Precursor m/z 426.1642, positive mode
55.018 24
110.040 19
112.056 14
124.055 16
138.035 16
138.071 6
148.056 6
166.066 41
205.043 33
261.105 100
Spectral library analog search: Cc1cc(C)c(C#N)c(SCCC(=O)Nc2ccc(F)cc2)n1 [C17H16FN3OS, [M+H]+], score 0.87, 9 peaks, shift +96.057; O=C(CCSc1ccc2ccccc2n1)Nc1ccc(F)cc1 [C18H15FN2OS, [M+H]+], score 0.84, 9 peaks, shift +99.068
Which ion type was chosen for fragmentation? [M+H]+
What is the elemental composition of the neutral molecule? C23H24FN3O2S
Precursor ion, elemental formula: C23H25FN3O2S+
Which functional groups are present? amide, ketone, nitrile, thioether, benzene ring, pyridine, aryl fluoride
Give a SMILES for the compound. CCc1c(C#N)c(SCCC(=O)Nc2ccc(F)cc2)nc2c1C(=O)CC(C)(C)C2
Instrument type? Orbitrap ID-X
Energy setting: NCE 60%
